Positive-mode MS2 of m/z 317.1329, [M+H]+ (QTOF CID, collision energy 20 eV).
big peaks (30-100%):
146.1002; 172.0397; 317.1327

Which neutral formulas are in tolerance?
C12H23F2O5P (+1.6 ppm), C17H17F5 (+1.8 ppm), C17H20N2O2S (+3.4 ppm); 52 CHNOPSFCl formulas within 10 ppm
What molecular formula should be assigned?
C17H20N2O2S
Top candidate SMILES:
O=C(c1c[nH]c2ccccc2c1=O)N1CCSC(C(C)C)C1
Assigned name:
3-[2-(propan-2-yl)thiomorpholine-4-carbonyl]-1,4-dihydroquinolin-4-one
